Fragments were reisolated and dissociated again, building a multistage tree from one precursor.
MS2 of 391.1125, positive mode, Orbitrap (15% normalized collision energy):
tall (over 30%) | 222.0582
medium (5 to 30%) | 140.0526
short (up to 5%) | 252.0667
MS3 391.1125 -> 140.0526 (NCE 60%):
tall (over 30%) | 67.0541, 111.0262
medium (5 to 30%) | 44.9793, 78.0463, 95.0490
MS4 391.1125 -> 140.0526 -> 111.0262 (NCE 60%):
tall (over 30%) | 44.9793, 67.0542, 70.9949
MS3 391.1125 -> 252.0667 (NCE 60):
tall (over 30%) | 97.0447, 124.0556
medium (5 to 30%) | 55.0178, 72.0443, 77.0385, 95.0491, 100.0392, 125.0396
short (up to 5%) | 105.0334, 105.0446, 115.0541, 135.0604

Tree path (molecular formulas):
C19H20FN2O4S+ -(C12H10FNO4)-> C7H10NS+ -(CH3N)-> C6H7S+
C19H20FN2O4S+ -(C7H9NS)-> C12H11FNO4+
- Ionized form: [M+H]+
- What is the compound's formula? C19H19FN2O4S
- SMILES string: Fc1ccccc1C(NC(=O)CCC(=O)N1CCc2sccc2C1)C(=O)O
